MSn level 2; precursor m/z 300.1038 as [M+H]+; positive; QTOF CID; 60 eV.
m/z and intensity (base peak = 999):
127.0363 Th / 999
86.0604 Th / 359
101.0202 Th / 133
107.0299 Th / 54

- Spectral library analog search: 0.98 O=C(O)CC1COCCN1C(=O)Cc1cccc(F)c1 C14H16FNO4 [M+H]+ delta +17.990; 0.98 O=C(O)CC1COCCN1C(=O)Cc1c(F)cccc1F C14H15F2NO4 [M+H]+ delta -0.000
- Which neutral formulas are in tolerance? C14H15F2NO4 (-1.3 ppm), C9H15F6NO3 (+3.0 ppm), C14H19Cl2N3 (+3.1 ppm), C8H19FN5O2PS (-5.3 ppm); 40 CHNOPSFCl formulas within 10 ppm
- What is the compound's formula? C14H15F2NO4
- Functional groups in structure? carboxylic acid, amide, benzene ring, morpholine, aryl fluoride
- Structure, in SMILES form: O=C(O)CC1COCCN1C(=O)Cc1cccc(F)c1F
- Substance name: 2-{4-[2-(2,3-difluorophenyl)acetyl]morpholin-3-yl}acetic acid
